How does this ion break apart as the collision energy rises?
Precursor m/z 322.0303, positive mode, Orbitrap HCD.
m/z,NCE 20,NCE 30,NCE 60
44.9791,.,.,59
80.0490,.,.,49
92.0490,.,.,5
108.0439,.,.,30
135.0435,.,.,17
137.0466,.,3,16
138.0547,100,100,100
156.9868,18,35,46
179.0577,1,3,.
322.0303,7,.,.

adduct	[M+H]+
formula	C15H12ClNO3S
smiles	O=C(CSc1ccc(Cl)cc1)Nc1ccc2c(c1)OCO2
